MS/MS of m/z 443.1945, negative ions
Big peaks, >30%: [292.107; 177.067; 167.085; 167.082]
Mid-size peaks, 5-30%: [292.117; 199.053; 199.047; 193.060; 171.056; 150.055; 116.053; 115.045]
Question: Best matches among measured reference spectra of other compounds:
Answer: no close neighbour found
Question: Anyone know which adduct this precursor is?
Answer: [M+HCOO]-
Question: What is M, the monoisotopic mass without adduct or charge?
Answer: 398.1954
Question: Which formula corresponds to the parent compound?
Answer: C21H26N4O4
Question: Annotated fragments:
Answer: 292.107 C17H14N3O2-; 193.060 C9H9N2O3-; 177.067 C9H9N2O2-; 171.056 C10H7N2O-; 167.082 C8H11N2O2-
Question: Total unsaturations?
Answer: 11
Question: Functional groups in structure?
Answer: amide; benzene ring; indole; piperidine; morpholine
Question: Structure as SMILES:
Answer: O=C(NCC(=O)N1CCCCC1C(=O)N1CCOCC1)c1cc2ccccc2[nH]1
Question: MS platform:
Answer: Bruker timsTOF Pro 2
Question: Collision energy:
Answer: 60 eV
Question: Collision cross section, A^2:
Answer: 203.4
